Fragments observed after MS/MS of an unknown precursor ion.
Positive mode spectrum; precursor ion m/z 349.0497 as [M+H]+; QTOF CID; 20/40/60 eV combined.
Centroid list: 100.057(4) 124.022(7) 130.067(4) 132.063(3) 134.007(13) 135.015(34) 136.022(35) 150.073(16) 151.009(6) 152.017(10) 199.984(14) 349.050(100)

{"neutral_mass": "348.0414", "precursor_ion": "C13H15F2N2O3S2+", "fragments": "152.017 C4H7FNO2S+; 150.073 C6H10F2NO+; 130.067 C6H9FNO+; 100.057 C5H7FN+", "formula": "C13H14F2N2O3S2", "rdbe": "7", "groups": "alcohol, sulfonamide, pyridine, piperidine, thiophene", "smiles": "O=S(=O)(c1cnc2ccsc2c1)N1CCC(F)(F)C(CO)C1"}
